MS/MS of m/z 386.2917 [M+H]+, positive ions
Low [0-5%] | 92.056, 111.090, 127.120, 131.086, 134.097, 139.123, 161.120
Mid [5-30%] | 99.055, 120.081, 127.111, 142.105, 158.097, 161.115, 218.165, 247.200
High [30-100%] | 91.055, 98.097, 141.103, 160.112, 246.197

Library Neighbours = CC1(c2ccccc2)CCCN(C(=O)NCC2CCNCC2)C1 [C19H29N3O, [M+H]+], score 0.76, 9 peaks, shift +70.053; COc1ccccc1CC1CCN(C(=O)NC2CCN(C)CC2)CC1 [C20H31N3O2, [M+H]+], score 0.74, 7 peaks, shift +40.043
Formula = C22H35N5O
Smiles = CC1CC(NC(=O)N2CCN(C3CCN(Cc4ccccc4)C3)CC2)CCN1
Instrument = Bruker timsTOF Pro 2
Collision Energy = 40 eV
Ccs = 193.8
